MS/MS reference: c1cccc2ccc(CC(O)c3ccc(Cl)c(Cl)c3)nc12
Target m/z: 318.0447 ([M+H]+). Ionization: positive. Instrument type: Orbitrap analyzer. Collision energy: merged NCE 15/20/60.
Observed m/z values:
strong (30-100%): m/z 264.0572 [C17H11ClN+], 300.0339 [C17H12Cl2N+], 318.0444 [C17H14Cl2NO+]
medium (5-30%): m/z 128.0493 [C9H6N+], 146.0598, 265.0652 [C17H12ClN+], 285.0107
weak (0-5%): m/z 229.0886 [C17H11N+], 230.0964 [C17H12N+]
